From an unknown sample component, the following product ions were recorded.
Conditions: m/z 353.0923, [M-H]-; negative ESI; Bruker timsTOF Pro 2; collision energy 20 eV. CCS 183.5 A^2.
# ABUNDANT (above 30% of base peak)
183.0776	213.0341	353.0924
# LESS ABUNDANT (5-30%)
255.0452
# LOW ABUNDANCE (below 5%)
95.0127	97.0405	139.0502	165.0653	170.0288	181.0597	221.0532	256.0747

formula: C14H18N4O5S
smiles: CCN(C(=O)CSCC(=O)Nc1cc(C)on1)C1CC(=O)NC1=O
